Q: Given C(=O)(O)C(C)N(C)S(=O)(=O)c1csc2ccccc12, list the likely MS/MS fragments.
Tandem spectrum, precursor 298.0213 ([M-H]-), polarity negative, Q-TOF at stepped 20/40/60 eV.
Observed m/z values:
133.012 [100.0]
196.974 [46.5]
226.000 [30.6]
298.021 [17.3]
135.028 [3.1]
